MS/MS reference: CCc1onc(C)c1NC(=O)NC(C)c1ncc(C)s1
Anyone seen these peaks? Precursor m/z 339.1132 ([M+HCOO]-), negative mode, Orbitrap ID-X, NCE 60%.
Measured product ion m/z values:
          MZ norm. int. %   Annotation
      41.998           14         CNO-
      44.998          100
      64.019            6       C4H2N-
      84.045            8      C4H6NO-
      98.006           18      C4H4NS-
     111.020            2
